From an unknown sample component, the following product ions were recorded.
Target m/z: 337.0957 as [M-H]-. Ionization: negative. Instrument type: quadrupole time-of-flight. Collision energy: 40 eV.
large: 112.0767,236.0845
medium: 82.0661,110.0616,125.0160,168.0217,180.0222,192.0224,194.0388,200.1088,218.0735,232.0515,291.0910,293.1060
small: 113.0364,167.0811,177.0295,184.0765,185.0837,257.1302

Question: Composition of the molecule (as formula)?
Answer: C16H19ClN2O4
Question: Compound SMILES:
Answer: CNC(=O)C1CCC(C(=O)O)N(C(=O)c2cccc(Cl)c2C)C1
